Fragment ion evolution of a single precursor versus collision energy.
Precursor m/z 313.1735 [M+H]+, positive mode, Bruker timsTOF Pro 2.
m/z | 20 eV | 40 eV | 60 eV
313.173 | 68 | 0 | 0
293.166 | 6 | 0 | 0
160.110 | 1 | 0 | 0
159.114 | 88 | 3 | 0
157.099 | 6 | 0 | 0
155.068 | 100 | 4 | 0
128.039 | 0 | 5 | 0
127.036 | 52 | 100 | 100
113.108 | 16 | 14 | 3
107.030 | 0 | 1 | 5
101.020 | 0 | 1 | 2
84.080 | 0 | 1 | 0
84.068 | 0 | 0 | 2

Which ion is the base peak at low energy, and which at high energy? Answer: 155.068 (C9H9F2+) and 127.036 (C7H5F2+), respectively.
fragments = 159.114 C7H15N2O2+, 155.068 C9H9F2+, 127.036 C7H5F2+, 113.108 C6H13N2+
formula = C16H22F2N2O2
smiles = CCC(c1ccc(F)cc1F)N1CCN(C(C)C(=O)O)CC1
